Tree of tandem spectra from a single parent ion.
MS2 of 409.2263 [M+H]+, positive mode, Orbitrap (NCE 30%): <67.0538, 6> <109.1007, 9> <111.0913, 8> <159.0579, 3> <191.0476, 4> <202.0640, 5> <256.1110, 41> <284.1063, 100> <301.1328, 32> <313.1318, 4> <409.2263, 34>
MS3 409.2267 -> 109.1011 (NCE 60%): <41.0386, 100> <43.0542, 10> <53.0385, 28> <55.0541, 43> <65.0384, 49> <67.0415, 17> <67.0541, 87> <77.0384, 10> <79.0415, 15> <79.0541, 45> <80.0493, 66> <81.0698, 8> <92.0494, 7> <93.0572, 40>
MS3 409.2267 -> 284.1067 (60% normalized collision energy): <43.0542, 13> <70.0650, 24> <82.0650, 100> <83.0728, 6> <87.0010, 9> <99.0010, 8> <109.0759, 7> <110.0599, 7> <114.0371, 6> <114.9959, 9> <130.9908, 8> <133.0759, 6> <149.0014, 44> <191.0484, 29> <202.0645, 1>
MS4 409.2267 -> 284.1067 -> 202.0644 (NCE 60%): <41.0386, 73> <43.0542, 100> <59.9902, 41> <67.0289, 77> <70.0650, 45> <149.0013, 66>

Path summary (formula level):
C20H33N4O3S+ -(C12H20N4O3S)-> C8H13+
C20H33N4O3S+ -(C8H15N)-> C12H18N3O3S+ -(C5H6O)-> C7H12N3O2S+
Formula	C20H32N4O3S
Smiles	CC(C)n1cnc(S(=O)(=O)N2CCC(C(=O)NCCC3=CCCCC3)CC2)c1
Name	N-[2-(CYCLOHEX-1-EN-1-YL)ETHYL]-1-{[1-(PROPAN-2-YL)-1H-IMIDAZOL-4-YL]SULFONYL}PIPERIDINE-4-CARBOXAMIDE
